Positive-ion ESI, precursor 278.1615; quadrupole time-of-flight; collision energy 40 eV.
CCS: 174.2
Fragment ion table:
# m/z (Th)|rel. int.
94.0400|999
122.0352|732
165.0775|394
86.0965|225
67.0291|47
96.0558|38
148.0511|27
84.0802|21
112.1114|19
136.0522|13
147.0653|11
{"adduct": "[M+H]+", "neutral_mass": "277.1539", "fragments": "165.0775 C7H9N4O+; 122.0352 C5H4N3O+; 96.0558 C4H6N3+; 94.0400 C4H4N3+; 86.0965 C5H12N+; 67.0291 C3H3N2+", "diagnostic_ions": "84.0802 = tetrahydropyridinium (piperidine type)", "formula": "C13H19N5O2", "smiles": "CC(NC(=O)c1nccnc1N)C(=O)N1CCCCC1"}
